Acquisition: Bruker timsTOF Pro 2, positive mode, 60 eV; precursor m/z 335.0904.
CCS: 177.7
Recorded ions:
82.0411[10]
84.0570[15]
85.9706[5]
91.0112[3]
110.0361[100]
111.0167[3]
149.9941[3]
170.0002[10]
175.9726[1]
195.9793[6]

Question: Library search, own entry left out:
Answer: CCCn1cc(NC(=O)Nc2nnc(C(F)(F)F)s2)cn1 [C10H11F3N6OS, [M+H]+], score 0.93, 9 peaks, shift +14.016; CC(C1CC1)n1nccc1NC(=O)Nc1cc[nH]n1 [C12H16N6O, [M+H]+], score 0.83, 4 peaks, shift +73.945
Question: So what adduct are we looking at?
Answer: [M+H]+
Question: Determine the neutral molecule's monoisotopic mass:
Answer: 334.0824
Question: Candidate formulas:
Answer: C11H13F3N6OS (+2.3 ppm), C14H19ClO7 (+3.6 ppm), C12H16ClFN4O4 (-3.9 ppm); 97 CHNOPSFCl formulas within 10 ppm
Question: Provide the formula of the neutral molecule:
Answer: C11H13F3N6OS
Question: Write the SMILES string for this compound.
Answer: CC(C)Cn1cc(NC(=O)Nc2nnc(C(F)(F)F)s2)cn1
